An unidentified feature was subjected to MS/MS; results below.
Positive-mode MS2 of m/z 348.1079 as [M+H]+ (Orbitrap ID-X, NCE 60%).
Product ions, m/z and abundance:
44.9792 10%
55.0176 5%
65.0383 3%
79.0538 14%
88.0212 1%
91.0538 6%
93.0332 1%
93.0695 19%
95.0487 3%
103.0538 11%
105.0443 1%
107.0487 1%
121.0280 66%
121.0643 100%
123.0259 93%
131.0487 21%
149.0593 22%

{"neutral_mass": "347.1014", "precursor_ion": "C18H22NO2S2+", "fragments": "149.0593 C9H9O2+; 131.0487 C9H7O+; 123.0259 C7H7S+; 121.0643 C8H9O+; 121.0280 C7H5O2+", "formula": "C18H21NO2S2", "smiles": "CCOc1ccccc1C(=O)N1CCSC(c2cccs2)CC1"}
